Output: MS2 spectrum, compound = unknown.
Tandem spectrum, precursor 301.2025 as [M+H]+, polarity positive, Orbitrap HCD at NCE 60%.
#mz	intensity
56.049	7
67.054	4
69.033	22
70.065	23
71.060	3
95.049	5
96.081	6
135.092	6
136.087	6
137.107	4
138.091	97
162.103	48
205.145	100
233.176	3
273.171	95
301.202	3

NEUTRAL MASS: 300.1950
NEUTRAL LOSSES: C2H4 (ethylene) to 273.171
FORMULA: C17H24N4O
SMILES: Cc1nc(C2CCC2)cc(N2CCN(C(=O)C3CC3)CC2)n1
